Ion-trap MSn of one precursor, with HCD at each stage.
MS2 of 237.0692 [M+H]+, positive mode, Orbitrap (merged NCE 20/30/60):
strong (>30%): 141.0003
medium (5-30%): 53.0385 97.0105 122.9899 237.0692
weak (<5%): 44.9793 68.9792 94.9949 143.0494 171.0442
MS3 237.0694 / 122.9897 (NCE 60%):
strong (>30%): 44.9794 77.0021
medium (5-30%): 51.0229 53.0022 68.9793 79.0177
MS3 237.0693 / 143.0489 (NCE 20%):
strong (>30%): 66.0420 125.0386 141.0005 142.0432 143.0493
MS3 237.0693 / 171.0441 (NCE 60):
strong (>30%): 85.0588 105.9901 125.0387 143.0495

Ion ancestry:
C11H13N2O2S+, minus C5H10N2O gives C6H3OS+
Which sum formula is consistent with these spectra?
C11H12N2O2S
What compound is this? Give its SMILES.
Cc1cc(C)n(Cc2csc(C(=O)O)c2)n1
